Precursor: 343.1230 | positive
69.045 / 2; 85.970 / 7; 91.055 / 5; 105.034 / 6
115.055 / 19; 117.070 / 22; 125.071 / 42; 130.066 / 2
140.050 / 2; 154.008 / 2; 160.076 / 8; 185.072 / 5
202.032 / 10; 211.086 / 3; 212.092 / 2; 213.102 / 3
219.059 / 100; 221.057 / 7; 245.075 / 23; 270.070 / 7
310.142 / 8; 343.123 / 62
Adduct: [M+H]+
Neutral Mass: 342.1150
Candidate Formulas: C13H21ClF2N2O4 (-0.2 ppm), C14H25ClFO4P (-1.7 ppm), C17H18N4O2S (+2.0 ppm); 79 CHNOPSFCl formulas within 10 ppm
Formula: C17H18N4O2S
Fragments: 245.075 C13H13N2OS+, 219.059 C11H11N2OS+, 125.071 C6H9N2O+
Smiles: c1ccc(-c2[nH]c(SC(C)c3nnc(CC)o3)nc(=O)c2C)cc1
Instrument: Bruker timsTOF Pro 2
Collision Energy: stepped 20/40/60 eV
Ccs: 179.4
